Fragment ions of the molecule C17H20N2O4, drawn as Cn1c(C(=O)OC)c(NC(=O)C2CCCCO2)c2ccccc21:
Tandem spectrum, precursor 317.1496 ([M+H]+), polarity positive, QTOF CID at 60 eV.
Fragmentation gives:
[85.065, 187]
[118.066, 120]
[128.051, 154]
[130.066, 83]
[143.061, 122]
[145.077, 999]
[168.071, 205]
[169.077, 198]
[181.078, 97]
[183.092, 227]
[195.093, 101]
[196.099, 88]
[207.092, 79]
[223.088, 116]
